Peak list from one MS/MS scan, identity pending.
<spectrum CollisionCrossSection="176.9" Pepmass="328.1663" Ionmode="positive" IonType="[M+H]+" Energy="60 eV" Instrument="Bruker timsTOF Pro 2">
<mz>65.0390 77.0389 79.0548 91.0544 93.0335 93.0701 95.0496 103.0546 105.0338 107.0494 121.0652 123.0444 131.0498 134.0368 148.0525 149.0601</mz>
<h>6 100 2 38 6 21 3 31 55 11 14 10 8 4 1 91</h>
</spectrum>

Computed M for [M+H]+: 328.1663 - 1.0073 = 327.1590
There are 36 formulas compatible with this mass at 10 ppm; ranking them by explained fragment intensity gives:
C11H21N9OS +0.1 ppm, 100%
C15H22FN3O4 -1.3 ppm, 100%
C18H21N3O3 +2.2 ppm, 100%
C16H26NO4P -2.8 ppm, 100%
C13H22ClN7O +4.9 ppm, 100%
Result: C18H21N3O3 (+2.2 ppm, RDBE 10). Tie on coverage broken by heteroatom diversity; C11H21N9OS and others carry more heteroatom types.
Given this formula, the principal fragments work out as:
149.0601 C9H9O2+, loss of C9H13N3O
123.0444 C7H7O2+, loss of C11H15N3O
121.0652 C8H9O+, loss of C10H13N3O2
107.0494 C7H7O+, loss of C11H15N3O2
105.0338 C7H5O+, loss of C11H17N3O2
103.0546 C8H7+, loss of C10H15N3O3
93.0701 C7H9+, loss of C11H13N3O3
91.0544 C7H7+, loss of C11H15N3O3; benzyl/tropylium
77.0389 C6H5+, loss of C12H17N3O3; phenyl
Likely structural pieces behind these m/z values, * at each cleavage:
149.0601 *Cc1cccc2c1OCCO2
We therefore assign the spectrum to CCOc1ncnc2c1CN(Cc1cccc3c1OCCO3)CC2, a compound of formula C18H21N3O3.
